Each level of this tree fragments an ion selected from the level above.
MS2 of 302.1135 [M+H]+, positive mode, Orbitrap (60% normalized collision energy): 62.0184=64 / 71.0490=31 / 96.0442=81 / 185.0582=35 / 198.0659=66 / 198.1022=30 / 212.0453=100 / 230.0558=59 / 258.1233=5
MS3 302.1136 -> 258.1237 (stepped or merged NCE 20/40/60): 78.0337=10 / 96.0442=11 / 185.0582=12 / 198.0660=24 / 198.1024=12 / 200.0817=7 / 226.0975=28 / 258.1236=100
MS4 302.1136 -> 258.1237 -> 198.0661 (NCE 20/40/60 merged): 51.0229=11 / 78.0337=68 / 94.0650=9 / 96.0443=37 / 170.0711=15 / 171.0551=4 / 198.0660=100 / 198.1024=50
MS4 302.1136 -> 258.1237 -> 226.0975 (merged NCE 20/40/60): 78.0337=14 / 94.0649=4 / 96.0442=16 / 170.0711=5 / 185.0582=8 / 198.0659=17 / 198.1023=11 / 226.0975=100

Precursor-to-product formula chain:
C15H16N3O4+ -(CO2)-> C14H16N3O2+ -(C3H8O)-> C11H8N3O+
C15H16N3O4+ -(CO2)-> C14H16N3O2+ -(CH4O)-> C13H12N3O+
- Neutral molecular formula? C15H15N3O4
- Inferred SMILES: COCCCn1c(C(=O)O)cc2c(=O)n3ccccc3nc21
